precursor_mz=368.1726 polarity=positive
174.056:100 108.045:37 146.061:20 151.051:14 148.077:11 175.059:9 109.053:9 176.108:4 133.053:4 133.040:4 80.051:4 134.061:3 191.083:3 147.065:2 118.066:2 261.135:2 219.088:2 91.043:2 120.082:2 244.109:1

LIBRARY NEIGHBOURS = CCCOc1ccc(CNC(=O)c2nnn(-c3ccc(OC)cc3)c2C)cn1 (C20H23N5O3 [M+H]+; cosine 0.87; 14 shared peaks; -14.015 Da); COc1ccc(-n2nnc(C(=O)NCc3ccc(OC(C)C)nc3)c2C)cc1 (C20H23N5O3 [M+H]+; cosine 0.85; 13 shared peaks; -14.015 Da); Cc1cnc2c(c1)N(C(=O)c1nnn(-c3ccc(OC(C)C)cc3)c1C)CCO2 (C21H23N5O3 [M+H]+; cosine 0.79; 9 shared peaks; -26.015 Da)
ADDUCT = [M+H]+
CANDIDATE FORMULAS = C19H21N5O3 (+2.4 ppm), C14H22ClN9O (+4.7 ppm), C14H27FN3O5P (-5.2 ppm); 56 CHNOPSFCl formulas within 10 ppm
FORMULA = C19H21N5O3
FRAGMENTS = 151.051 C7H7N2O2+; 133.040 C7H5N2O+; 108.045 C6H6NO+; 80.051 C5H6N+
SMILES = Cc1c(C(=O)NCc2ccc(O)nc2)nnn1-c1ccc(OC(C)C)cc1
INSTRUMENT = Bruker timsTOF Pro 2
COLLISION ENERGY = 40 eV
CCS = 209.6
